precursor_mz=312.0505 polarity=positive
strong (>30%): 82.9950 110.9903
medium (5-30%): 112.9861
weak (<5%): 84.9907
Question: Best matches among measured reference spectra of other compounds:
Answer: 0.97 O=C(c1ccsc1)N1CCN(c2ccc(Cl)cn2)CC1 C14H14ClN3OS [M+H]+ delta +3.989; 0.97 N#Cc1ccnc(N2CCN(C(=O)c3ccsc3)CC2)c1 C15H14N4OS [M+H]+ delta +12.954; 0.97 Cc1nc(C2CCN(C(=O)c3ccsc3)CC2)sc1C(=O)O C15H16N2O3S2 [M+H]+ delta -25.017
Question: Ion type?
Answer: [M+H]+
Question: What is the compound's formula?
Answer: C14H11F2NO3S
Question: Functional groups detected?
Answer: ester; amide; methoxy; benzene ring; thiophene; aryl fluoride
Question: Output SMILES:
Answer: O=C(OC)C(NC(=O)c1ccsc1)c1cc(F)ccc1F
Question: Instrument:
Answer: Bruker timsTOF Pro 2
Question: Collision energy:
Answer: 60 eV
Question: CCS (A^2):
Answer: 163.2
